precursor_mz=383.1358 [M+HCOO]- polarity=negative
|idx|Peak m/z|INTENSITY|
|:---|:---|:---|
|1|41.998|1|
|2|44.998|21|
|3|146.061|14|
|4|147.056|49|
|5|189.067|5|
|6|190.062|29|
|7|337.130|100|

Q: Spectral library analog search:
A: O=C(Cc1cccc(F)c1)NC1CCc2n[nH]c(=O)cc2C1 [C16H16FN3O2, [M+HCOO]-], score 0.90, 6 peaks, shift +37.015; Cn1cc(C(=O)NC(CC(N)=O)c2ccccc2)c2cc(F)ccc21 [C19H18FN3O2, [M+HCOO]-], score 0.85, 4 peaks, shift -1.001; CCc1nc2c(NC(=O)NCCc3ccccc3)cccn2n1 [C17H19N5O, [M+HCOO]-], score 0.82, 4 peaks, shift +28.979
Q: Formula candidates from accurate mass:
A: C10H19F5N4O3 (-0.4 ppm), C18H18N4O3 (-0.9 ppm), C9H20FN8O3P (-1.2 ppm), C17H22O7 (+3.1 ppm), C11H15FN10O2 (+3.7 ppm); 27 CHNOPSFCl formulas within 5 ppm
Q: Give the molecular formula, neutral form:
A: C18H18N4O3
Q: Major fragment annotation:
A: 337.130 C18H17N4O3-; 190.062 C9H8N3O2-; 189.067 C10H9N2O2-; 147.056 C8H7N2O-; 146.061 C9H8NO-
Q: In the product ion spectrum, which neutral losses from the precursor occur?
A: CH2O2 (formic acid from the adduct) to 337.130
Q: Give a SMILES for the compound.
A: COc1ccn2ncc(C(=O)NC(Cc3ccccc3)C(N)=O)c2c1
Q: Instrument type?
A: Orbitrap ID-X
Q: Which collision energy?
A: NCE 20
